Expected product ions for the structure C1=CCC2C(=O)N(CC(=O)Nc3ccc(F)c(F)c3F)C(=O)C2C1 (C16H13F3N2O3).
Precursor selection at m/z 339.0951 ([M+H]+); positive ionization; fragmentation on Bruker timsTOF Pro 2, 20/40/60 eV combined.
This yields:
tall [> 30 %]:
79.054 [C6H7+]; 164.071
medium [5–30 %]:
77.039 [C6H5+]; 192.066 [C10H10NO3+]
short [≤ 5 %]:
91.055 [C7H7+]; 93.070 [C7H9+]; 107.050 [C7H7O+]; 339.095 [C16H14F3N2O3+]
